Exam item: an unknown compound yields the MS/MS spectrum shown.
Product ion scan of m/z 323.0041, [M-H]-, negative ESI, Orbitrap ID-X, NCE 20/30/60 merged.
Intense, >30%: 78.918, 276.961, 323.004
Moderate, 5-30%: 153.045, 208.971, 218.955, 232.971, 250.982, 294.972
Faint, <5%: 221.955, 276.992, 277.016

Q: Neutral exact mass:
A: 324.0110
Q: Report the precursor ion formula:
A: C13H12BrN2O3-
Q: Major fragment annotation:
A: 276.961 C11H6BrN2O2-; 208.971 C8H6BrN2-; 78.918 Br-
Q: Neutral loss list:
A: C2H6O (ethanol) to 276.961
Q: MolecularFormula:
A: C13H13BrN2O3
Q: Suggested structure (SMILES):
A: c1c(Br)ccc2[nH]c(C(=O)OCC)c(NC(C)=O)c12
Q: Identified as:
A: ethyl 3-(acetylamino)-5-bromo-1H-indole-2-carboxylate
